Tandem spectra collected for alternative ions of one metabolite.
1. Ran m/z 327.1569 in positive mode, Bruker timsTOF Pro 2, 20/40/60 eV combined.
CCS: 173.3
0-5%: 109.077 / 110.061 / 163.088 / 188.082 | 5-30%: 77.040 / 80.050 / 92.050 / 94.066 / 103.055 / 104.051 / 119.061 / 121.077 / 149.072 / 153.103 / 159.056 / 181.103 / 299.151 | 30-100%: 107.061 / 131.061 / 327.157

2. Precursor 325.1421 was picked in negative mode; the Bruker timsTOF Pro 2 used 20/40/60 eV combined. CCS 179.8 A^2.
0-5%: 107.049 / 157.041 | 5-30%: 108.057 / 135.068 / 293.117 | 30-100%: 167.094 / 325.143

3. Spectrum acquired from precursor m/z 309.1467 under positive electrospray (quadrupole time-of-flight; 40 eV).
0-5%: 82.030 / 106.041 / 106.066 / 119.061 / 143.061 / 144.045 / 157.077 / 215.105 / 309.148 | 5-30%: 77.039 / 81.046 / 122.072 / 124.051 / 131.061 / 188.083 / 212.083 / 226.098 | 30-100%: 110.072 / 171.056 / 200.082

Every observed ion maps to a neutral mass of 326.1496 from 327.1569 as [M+H]+, 326.1494 from 325.1421 as [M-H]-, 326.1500 from 309.1467 as [M+H-H2O]+.
FORMULA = C16H18N6O2
FRAGMENTS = from the [M+H-H2O]+ precursor, 200.082 C11H10N3O+, 171.056 C10H7N2O+, 131.061 C8H7N2+, 122.072 C6H8N3+, 110.072 C5H8N3+
SMILES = COC1CN(C(=O)Cn2cc3ccccc3n2)CC1c1c[nH]nn1
